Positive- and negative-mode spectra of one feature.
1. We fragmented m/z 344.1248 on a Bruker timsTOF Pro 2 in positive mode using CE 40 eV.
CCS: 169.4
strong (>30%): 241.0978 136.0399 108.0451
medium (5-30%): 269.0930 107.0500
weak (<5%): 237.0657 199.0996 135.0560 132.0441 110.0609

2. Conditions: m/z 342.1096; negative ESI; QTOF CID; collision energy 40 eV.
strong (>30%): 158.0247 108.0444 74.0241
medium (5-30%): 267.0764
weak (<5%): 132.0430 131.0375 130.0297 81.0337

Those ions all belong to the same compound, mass 343.1175 from 344.1248 as [M+H]+, 343.1169 from 342.1096 as [M-H]-.
{"formula": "C17H17N3O5", "fragments": "from the [M+H]+ precursor, 269.0930 C15H13N2O3+, 241.0978 C14H13N2O2+, 136.0399 C7H6NO2+, 135.0560 C7H7N2O+, 108.0451 C6H6NO+", "smiles": "Cn1c(C(=O)Nc2ccc(CC(=O)NCC(=O)O)cc2)cccc1=O"}
